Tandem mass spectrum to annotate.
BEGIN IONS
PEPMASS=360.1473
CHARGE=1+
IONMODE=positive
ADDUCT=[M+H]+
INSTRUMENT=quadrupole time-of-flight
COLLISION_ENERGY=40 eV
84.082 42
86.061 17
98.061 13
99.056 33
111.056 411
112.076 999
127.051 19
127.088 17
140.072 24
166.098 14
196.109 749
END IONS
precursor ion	C17H19FN5O3+
fragments	112.076 C6H10NO+; 99.056 C4H7N2O+; 84.082 C5H10N+
formula	C17H18FN5O3
rdbe	11
smiles	Cc1nnc(C2CN(Cc3nc(-c4ccc(F)cc4)no3)CC(C)O2)o1
